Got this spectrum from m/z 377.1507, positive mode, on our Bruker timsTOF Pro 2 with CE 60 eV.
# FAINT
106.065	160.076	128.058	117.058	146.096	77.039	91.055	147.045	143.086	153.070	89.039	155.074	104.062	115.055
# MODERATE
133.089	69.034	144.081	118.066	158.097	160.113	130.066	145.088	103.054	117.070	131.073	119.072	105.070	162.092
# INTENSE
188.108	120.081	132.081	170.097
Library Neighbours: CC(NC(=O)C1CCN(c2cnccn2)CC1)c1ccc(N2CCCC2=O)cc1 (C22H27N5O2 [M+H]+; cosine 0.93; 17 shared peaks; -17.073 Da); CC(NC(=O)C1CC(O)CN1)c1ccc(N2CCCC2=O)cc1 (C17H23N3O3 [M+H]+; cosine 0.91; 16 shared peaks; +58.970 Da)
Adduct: [M+H]+
Formula: C22H20N2O4
Smiles: CC(NC(=O)c1cc(=O)c2ccccc2o1)c1ccc(N2CCCC2=O)cc1
